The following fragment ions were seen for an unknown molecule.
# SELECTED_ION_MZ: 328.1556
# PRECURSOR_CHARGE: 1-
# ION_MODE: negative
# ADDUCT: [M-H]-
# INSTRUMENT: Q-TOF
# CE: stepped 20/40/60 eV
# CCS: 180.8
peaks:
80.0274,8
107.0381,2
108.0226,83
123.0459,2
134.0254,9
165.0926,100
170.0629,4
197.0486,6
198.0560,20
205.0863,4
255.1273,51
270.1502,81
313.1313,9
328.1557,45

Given [M-H]-, one obtains M = 328.1556 + 1.0073 = 329.1629 Da.
formula_candidates=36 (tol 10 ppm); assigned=C19H23NO4; error=+0.5 ppm; rdbe=9
Working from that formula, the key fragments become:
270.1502 C17H20NO2-, loss of C2H2O2
255.1273 C16H17NO2-, loss of C3H5O2
165.0926 C10H13O2-, loss of C9H9NO2
134.0254 C7H4NO2-, loss of C12H18O2
108.0226 C6H4O2-, loss of C13H18NO2
Pieces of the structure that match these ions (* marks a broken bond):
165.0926 *Oc1cccc(OCC(C)C)c1
134.0254 *Oc1ccc(NC(*)=O)cc1
108.0226 *Oc1cccc(O*)c1
Record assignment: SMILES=COc1ccc(NC(=O)COc2cccc(OCC(C)C)c2)cc1; formula=C19H23NO4
